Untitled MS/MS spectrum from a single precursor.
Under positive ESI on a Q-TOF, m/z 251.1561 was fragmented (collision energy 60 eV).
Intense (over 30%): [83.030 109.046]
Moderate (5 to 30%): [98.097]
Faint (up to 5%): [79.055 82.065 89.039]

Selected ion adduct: [M+H]+
Molecular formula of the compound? C14H19FN2O
Annotation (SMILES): CC1CCNCC1NC(=O)Cc1ccccc1F
